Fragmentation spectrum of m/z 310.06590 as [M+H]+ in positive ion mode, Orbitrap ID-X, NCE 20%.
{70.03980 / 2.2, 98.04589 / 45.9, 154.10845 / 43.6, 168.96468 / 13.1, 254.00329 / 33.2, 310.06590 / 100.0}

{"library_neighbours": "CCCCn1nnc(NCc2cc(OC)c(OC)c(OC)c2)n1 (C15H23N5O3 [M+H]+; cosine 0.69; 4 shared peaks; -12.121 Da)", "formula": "C12H16BrN5", "fragments": "254.00329 C8H9BrN5+; 154.10845 C6H12N5+; 98.04589 C2H4N5+", "neutral_losses": "C4H8 (butene) to 254.00329", "smiles": "CCCCn1nnc(NCc2ccc(Br)cc2)n1"}
